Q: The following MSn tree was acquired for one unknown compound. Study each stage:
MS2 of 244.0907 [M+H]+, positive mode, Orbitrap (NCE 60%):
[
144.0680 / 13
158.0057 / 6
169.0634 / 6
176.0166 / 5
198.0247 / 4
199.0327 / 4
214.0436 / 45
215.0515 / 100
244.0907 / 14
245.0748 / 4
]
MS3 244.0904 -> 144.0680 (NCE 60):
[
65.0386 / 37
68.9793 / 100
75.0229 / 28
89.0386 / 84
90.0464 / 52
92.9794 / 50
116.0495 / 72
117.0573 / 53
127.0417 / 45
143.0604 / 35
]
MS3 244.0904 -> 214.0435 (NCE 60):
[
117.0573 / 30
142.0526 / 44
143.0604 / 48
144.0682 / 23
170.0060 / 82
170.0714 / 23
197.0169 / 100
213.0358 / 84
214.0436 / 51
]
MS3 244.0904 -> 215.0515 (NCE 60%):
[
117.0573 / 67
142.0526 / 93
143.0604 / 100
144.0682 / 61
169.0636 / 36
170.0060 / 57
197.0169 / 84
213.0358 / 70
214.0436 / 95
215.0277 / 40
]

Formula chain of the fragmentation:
C13H14N3S+ -(C2H6)-> C11H8N3S+
C13H14N3S+ -(C2H5)-> C11H9N3S+
{"formula": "C13H13N3S", "smiles": "CCCc1nc2c(N)nc3ccccc3c2s1"}
